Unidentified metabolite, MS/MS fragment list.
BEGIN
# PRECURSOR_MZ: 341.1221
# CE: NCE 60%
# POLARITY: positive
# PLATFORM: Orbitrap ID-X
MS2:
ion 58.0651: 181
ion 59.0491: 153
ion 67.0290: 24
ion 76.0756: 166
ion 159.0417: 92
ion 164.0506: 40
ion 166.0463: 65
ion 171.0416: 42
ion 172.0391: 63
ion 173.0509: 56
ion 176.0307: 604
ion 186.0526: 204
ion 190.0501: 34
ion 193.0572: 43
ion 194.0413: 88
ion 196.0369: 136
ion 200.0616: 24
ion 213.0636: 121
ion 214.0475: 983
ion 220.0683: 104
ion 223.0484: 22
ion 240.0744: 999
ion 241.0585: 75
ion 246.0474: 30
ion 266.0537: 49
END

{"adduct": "[M+H]+", "formula": "C15H15F3N4O2", "groups": "alcohol, urea, benzene ring, trifluoromethyl", "smiles": "CC(CO)NC(=O)Nc1cnc(-c2cccc(C(F)(F)F)c2)cn1"}
